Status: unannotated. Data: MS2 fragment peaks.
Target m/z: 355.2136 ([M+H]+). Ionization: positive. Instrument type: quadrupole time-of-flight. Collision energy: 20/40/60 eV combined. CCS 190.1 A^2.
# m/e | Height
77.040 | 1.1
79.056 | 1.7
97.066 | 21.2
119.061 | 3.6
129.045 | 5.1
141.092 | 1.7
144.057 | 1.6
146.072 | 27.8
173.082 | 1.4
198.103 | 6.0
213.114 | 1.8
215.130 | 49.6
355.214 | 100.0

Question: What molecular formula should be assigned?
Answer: C20H26N4O2
Question: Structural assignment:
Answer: O=C(CCC1CCCOC1)Nc1nc2ccccc2nc1N1CCCC1
